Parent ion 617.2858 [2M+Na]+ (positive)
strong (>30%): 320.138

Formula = C17H19N3O2
Instrument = Bruker timsTOF Pro 2
Collision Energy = stepped 20/40/60 eV
Ccs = 240.9
